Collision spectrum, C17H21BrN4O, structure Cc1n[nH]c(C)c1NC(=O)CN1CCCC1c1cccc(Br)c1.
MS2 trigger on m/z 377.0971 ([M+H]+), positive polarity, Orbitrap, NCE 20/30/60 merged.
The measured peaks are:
68.0492:11 (C4H6N+)
69.0571:11 (C4H7N+)
95.0601:14 (C5H7N2+)
112.0868:22 (C5H10N3+)
115.0540:4 (C9H7+)
129.0697:30 (C10H9+)
130.0775:70 (C10H10+)
142.0776:7 (C11H10+)
168.9647:14 (C7H6Br+)
208.9962:9 (C10H10Br+)
238.0227:100 (C11H13BrN+)
377.0968:35 (C17H22BrN4O+)
